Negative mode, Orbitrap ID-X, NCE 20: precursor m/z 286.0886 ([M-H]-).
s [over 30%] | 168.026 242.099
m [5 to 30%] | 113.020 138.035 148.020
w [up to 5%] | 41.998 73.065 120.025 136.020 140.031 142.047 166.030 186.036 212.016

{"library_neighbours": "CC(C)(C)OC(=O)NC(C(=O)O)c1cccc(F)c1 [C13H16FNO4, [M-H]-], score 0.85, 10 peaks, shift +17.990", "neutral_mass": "287.0969", "formula": "C13H15F2NO4", "diagnostic_ions": "41.998 = cyanate", "groups": "carboxylic acid, carbamate, benzene ring, aryl fluoride", "smiles": "CC(C)(C)OC(=O)NC(C(=O)O)c1ccc(F)cc1F"}
